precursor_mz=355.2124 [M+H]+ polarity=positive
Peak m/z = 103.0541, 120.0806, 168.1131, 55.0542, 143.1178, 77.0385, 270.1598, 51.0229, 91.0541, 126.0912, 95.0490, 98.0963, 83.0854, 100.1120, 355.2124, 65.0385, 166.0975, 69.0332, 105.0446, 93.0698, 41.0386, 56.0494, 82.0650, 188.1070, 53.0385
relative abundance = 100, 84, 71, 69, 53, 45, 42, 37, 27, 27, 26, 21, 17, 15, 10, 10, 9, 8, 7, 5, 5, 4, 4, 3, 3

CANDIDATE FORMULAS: C15H27ClN8 (+1.1 ppm), C20H26N4O2 (-1.3 ppm), C13H31FN6S2 (+4.4 ppm); 20 CHNOPSFCl formulas within 5 ppm
FORMULA: C20H26N4O2
FRAGMENTS: 168.1131 C8H14N3O+; 120.0806 C8H10N+; 103.0541 C8H7+
SMILES: O=C(NC(Cc1ccccc1)c1nnc(N2CCCCCC2)o1)C1CC1
INSTRUMENT: Orbitrap ID-X, MSn scans merged into one pseudo-MS2
COLLISION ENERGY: NCE 20/30/40/60 merged
